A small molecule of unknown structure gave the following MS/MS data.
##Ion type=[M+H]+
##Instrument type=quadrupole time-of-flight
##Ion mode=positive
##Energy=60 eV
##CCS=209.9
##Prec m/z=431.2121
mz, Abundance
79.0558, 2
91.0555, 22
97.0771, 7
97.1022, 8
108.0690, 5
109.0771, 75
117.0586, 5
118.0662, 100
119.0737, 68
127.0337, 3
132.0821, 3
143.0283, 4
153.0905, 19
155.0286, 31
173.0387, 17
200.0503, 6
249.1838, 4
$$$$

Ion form [M+H]+; neutral M computed as 431.2121 - 1.0073 = 430.2048.
10 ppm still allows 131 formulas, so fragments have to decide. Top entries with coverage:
C19H31FN4O4S -0.4 ppm, 100%
C17H25F3N8O2 -1.0 ppm, 100%
C20H24F2N8O +1.6 ppm, 99%
C27H27FN2O2 -1.9 ppm, 98%
C22H30N4O3S +2.2 ppm, 100%
NOTE: C22H30N4O3S and C17H25F3N8O2 tie on coverage -> reporting C22H30N4O3S (+2.2 ppm, RDBE 10)
Can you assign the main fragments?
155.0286 C6H7N2OS+, loss of C16H24N2O2
119.0737 C8H9N+, loss of C14H22N3O3S
118.0662 C8H8N+, loss of C14H23N3O3S
117.0586 C8H7N+, loss of C14H24N3O3S
109.0771 C6H9N2+, loss of C16H22N2O3S
108.0690 C6H8N2+, loss of C16H23N2O3S
97.1022 C7H13+, loss of C15H18N4O3S
97.0771 C5H9N2+, loss of C17H22N2O3S
91.0555 C7H7+, loss of C15H24N4O3S; benzyl/tropylium
This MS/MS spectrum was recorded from Cc1nn(CC(=O)NC2CCCCC2C)c(C)c1S(=O)(=O)N1CCc2ccccc21, which has the formula C22H30N4O3S.
